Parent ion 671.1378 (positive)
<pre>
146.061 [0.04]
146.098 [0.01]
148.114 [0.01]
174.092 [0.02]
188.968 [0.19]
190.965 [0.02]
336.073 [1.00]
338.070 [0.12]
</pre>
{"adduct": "[2M+H]+", "formula": "C16H17NO3S2", "fragments": "336.073 C16H18NO3S2+, 188.968 C6H5O3S2+, 146.061 C9H8NO+", "smiles": "Cc1ccc2c(c1)N(C(=O)c1csc(S(C)(=O)=O)c1)CCC2", "instrument": "Bruker timsTOF Pro 2", "collision_energy": "stepped 20/40/60 eV", "ccs": "240.6"}
